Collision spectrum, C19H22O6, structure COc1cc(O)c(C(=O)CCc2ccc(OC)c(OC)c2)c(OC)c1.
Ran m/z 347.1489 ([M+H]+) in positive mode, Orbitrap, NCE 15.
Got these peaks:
151.076	100
155.070	31
193.086	49
347.149	5
